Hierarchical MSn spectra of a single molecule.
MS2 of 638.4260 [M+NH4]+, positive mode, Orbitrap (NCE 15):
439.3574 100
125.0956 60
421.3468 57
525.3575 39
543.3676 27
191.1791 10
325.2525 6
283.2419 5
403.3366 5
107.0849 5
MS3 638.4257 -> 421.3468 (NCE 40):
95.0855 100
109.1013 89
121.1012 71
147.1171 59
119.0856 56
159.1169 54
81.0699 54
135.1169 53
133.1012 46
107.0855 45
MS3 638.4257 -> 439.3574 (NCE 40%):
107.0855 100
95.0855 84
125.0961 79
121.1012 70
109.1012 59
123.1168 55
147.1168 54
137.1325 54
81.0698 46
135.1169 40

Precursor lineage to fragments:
C35H60NO9+ -(C5H15NO8)-> C30H45O+
C35H60NO9+ -(C5H13NO7)-> C30H47O2+
{"formula": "C35H56O9", "smiles": "C=C(C)C(O)CCC(C)(O)C1(O)CCC2(C)C1C(OC(C)=O)CC1C3(C)CCC(OC(=O)CC(=O)O)C(C)(C)C3CCC12C", "reported_from": "Betula pendula"}
